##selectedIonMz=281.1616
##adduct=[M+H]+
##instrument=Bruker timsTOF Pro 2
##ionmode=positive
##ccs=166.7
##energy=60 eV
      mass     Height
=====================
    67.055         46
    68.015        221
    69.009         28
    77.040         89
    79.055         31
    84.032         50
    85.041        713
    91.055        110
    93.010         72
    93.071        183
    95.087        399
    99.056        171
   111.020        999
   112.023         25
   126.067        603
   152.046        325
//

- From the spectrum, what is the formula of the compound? C13H20N4O3
- Deduced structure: COc1cc(NC(=O)NCC2(O)CCCCC2)ncn1
